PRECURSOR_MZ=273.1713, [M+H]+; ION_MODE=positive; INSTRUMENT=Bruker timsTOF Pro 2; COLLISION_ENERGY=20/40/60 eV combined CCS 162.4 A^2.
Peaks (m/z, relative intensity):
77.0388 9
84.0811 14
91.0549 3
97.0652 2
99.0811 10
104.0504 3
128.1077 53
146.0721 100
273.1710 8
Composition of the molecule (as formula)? C15H20N4O. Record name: [1-(oxolan-2-yl)ethyl][(4-phenyl-4H-1,2,4-triazol-3-yl)methyl]amine. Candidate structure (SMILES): CC(NCc1nncn1-c1ccccc1)C1CCCO1.
